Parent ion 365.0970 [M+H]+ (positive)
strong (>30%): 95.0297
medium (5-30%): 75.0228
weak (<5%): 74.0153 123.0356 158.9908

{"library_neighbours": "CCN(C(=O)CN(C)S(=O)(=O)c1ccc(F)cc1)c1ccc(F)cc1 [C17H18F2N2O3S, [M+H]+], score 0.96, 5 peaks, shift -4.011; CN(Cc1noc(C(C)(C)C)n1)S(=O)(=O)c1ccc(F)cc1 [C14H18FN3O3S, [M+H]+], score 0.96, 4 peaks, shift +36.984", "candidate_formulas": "C13H20ClF3O6 (-0.9 ppm), C17H17FN2O4S (+1.1 ppm), C22H14F2O3 (-3.8 ppm), C13H23ClF2O5S (-7.0 ppm), C10H22FN2O7PS (+7.7 ppm); 138 CHNOPSFCl formulas within 10 ppm", "formula": "C17H17FN2O4S", "groups": "sulfonamide; carbamate; benzene ring; piperazine; aryl fluoride", "smiles": "O=C(Oc1ccccc1)N1CCN(S(=O)(=O)c2ccc(F)cc2)CC1", "instrument": "Bruker timsTOF Pro 2", "collision_energy": "60 eV", "ccs": "179.7"}
